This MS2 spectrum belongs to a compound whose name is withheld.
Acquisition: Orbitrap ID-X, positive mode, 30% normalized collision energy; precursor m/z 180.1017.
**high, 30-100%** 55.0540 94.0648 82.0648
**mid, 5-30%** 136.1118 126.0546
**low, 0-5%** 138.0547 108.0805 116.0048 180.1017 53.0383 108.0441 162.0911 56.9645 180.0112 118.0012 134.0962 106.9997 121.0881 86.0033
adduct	[M+H]+
formula	C10H13NO2
groups	carboxylic acid
smiles	Cc1c(C(=O)O)ccn1CC1CC1
